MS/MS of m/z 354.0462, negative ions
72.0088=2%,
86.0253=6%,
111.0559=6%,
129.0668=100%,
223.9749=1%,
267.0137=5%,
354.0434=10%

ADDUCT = [M-H]-
FORMULA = C14H18BrN3O3
SMILES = C1COC(C(N)=O)CN1C(=O)NC(C)c1ccc(Br)cc1
INSTRUMENT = Bruker timsTOF Pro 2
COLLISION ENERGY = 20 eV
CCS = 175.7
